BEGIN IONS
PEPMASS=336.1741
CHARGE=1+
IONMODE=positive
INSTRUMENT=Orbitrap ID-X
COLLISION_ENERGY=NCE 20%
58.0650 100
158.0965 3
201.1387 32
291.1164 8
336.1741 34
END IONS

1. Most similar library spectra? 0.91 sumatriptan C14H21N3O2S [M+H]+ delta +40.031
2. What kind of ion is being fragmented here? [M+H]+
3. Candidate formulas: C17H25N3O2S (+0.2 ppm), C15H19F2N7 (-0.5 ppm), C15H30NO3PS (-4.7 ppm), C10H22FN9OS (+4.8 ppm); 17 CHNOPSFCl formulas within 5 ppm
4. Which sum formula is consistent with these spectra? C17H25N3O2S
5. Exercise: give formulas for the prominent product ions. 291.1164 C15H19N2O2S+; 201.1387 C13H17N2+; 158.0965 C11H12N+; 58.0650 C3H8N+
6. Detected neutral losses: C2H7N (dimethylamine or ethylamine) to 291.1164
7. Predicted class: Organoheterocyclic compounds > Indoles and derivatives > Tryptamines and derivatives
8. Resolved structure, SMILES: CN(C)CCc1c[nH]c2ccc(CS(=O)(=O)N3CCCC3)cc12
9. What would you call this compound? Almotriptan
